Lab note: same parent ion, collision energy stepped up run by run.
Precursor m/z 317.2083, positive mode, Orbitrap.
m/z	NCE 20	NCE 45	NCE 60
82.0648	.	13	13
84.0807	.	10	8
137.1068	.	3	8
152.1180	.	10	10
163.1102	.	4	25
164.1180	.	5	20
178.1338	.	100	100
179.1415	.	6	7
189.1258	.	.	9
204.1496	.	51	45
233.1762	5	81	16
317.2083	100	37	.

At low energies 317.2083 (C16H25N6O+) dominates the spectrum; 178.1338 (C10H16N3+) does so at high energies.
Q: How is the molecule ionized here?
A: [M+H]+
Q: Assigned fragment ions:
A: 233.1762 C13H21N4+; 204.1496 C12H18N3+; 178.1338 C10H16N3+; 164.1180 C9H14N3+; 163.1102 C9H13N3+; 152.1180 C8H14N3+; 84.0807 C5H10N+; 82.0648 C5H8N+
Q: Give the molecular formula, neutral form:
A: C16H24N6O
Q: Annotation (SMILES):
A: o1nc(C)nc1CN1CCN(c2cc(C(C)(C)C)ncn2)CC1
